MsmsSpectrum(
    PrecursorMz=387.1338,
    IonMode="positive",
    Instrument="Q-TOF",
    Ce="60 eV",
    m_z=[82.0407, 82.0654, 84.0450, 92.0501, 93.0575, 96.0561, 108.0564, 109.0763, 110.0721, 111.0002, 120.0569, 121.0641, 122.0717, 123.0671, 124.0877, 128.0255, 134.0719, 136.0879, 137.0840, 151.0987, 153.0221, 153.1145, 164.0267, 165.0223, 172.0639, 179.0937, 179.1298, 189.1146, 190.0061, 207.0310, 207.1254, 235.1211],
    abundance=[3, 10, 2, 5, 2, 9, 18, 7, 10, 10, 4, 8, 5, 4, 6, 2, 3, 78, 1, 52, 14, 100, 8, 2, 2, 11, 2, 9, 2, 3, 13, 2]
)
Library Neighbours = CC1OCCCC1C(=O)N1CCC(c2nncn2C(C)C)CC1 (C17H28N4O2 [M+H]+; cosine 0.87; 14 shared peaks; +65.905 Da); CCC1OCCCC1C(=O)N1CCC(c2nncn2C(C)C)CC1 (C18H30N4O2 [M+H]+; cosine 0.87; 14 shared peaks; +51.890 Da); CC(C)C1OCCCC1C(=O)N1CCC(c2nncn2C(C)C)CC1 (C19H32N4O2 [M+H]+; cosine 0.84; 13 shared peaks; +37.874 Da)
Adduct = [M+H]+
Neutral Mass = 386.1258
Candidate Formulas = C15H22N4O6S (+1.3 ppm), C18H19ClN6O2 (+1.9 ppm), C9H20F5N6O3P (+2.7 ppm), C13H24FN2O8P (+2.8 ppm), C18H24ClFN2O2S (+8.9 ppm); 140 CHNOPSFCl formulas within 10 ppm
Formula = C18H19ClN6O2
Precursor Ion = C18H20ClN6O2+
Fragments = 153.1145 C7H13N4+, 151.0987 C7H11N4+, 108.0564 C5H6N3+
Groups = amide, benzene ring, piperidine, aryl chloride
Name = 3-[3-(4-chlorophenyl)-1,2,4-oxadiazol-5-yl]-1-[4-(4H-1,2,4-triazol-3-yl)piperidin-1-yl]propan-1-one
Smiles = O=C(CCc1nc(-c2ccc(Cl)cc2)no1)N1CCC(c2nnc[nH]2)CC1
